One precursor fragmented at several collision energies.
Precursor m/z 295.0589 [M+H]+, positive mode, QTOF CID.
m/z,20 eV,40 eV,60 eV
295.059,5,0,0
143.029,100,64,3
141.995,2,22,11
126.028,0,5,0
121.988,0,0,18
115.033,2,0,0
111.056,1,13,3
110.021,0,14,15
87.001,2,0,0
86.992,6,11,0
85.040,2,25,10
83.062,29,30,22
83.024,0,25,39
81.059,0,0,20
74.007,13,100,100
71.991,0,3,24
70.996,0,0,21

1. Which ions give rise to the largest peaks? 111.056 C5H7N2O+, 85.040 C3H5N2O+, 83.062 C4H7N2+, 83.024 C3H3N2O+
2. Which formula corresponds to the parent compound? C8H9F3N6OS
3. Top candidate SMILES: Cc1noc(C(C)Sc2nnnn2CC(F)(F)F)n1
